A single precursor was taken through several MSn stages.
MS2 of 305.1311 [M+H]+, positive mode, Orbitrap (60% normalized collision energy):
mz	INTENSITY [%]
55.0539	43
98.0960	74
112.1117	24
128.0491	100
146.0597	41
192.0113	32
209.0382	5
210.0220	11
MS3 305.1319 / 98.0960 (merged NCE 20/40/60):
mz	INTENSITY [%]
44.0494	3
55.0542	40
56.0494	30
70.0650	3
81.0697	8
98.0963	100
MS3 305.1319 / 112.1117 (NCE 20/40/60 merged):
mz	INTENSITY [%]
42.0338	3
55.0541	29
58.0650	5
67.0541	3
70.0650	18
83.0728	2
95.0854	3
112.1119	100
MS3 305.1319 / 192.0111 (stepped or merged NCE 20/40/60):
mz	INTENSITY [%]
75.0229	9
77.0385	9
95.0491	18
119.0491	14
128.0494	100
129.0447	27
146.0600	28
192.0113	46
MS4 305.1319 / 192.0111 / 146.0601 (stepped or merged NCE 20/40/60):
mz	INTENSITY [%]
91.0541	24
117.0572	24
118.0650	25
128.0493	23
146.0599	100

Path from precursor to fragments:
C16H21N2O2S+, minus C10H9NO2S gives C6H12N+
C16H21N2O2S+, minus C9H7NO2S gives C7H14N+
C16H21N2O2S+, minus C7H15N gives C9H6NO2S+
1. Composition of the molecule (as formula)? C16H20N2O2S
2. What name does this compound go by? 8-[(2,6-dimethyl-1-piperidinyl)sulfonyl]quinoline
3. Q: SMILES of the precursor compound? CC1CCCC(C)N1S(=O)(=O)c1cccc2cccnc12
